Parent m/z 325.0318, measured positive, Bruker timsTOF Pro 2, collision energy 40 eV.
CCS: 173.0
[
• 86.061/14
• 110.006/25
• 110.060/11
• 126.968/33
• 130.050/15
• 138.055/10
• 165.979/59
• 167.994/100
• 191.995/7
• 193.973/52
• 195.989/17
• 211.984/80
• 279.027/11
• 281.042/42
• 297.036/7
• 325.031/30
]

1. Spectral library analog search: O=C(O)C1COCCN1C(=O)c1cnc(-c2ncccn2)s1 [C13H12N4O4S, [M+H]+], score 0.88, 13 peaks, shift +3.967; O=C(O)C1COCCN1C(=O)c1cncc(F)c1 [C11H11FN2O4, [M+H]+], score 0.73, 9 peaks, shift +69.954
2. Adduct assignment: [M+H]+
3. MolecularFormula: C13H12N2O4S2
4. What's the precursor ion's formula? C13H13N2O4S2+
5. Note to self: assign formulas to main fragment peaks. 281.042 C12H13N2O2S2+; 279.027 C12H11N2O2S2+; 195.989 C8H6NOS2+; 193.973 C8H4NOS2+; 167.994 C7H6NS2+; 165.979 C7H4NS2+; 130.050 C5H8NO3+; 86.061 C4H8NO+
6. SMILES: c1ccsc1-c1ncc(C(=O)N2CCOCC2C(=O)O)s1
